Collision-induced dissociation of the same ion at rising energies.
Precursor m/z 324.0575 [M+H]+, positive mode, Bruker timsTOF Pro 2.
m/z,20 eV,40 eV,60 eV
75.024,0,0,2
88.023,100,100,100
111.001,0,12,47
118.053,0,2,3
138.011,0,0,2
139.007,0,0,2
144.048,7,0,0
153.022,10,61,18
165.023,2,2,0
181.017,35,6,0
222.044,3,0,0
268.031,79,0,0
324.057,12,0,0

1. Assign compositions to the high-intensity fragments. 268.031 C11H11ClN3OS+, 181.017 C8H6ClN2O+, 153.022 C7H6ClN2+, 111.001 C4H3N2S+, 88.023 C3H6NS+
2. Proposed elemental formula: C14H14ClN3O2S
3. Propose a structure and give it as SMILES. c1(Cl)cccc(-c2noc(C3CSCN3C(=O)CC)n2)c1
4. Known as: 1-{4-[3-(3-chlorophenyl)-1,2,4-oxadiazol-5-yl]-1,3-thiazolidin-3-yl}propan-1-one
